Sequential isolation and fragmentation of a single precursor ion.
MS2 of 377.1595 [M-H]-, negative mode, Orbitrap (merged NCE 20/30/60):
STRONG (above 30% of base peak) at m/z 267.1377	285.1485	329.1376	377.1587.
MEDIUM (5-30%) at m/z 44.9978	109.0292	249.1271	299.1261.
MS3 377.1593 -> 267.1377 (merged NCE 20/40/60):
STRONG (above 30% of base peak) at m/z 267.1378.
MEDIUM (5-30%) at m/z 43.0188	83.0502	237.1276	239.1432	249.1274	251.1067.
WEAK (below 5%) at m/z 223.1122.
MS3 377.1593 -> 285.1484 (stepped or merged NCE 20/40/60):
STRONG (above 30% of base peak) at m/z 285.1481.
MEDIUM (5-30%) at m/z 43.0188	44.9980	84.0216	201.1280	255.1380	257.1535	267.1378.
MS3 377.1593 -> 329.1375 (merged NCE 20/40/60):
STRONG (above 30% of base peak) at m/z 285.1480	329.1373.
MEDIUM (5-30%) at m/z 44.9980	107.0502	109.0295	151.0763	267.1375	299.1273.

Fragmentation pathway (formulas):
C20H25O7- -(C2H6O5)-> C18H19O2-
C20H25O7- -(C2H4O4)-> C18H21O3-
C20H25O7- -(CH4O2)-> C19H21O5-
{"formula": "C20H26O7", "smiles": "CC1CC2OCC3(O)CCC(O)C(C14CC(c1ccoc1)OC4=O)C23CO", "name": "challenge-201"}
